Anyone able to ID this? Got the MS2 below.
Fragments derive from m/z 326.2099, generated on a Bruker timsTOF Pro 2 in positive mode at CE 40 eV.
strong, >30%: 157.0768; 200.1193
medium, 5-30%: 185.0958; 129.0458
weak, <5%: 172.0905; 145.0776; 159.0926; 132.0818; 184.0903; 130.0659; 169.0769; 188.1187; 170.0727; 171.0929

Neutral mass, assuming [M+H]+: 326.2099 - 1.0073 = 325.2026 Da.
Candidates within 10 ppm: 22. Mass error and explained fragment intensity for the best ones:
C14H24FN7O 0.0 ppm, 17%
C16H27F4NO -0.8 ppm, 40%
C14H32NO5P +2.5 ppm, 13%
C17H23N7 +3.5 ppm, 98%
C9H27N9O2S +5.5 ppm, 89%
C17H23N7 accounts for m/z 159.0926 as C10H11N2+, something the runner-up C9H27N9O2S cannot do.
Since C17H23N7 explains more fragment intensity than any rival, it was chosen (+3.5 ppm, RDBE 10).
Key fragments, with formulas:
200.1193 C12H14N3+, loss of C5H10N4
185.0958 C11H11N3+, loss of C6H13N4
157.0768 C10H9N2+, loss of C7H15N5
129.0458 C8H5N2+, loss of C9H19N5
Rough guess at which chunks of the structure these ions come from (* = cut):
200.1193 *CN1CCN(c2ccccc2C#N)CC1
185.0958 *N1CCN(c2ccccc2C#N)CC1
So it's CC(C)(C)n1nnnc1CN1CCN(c2ccccc2C#N)CC1, which fits C17H23N7.
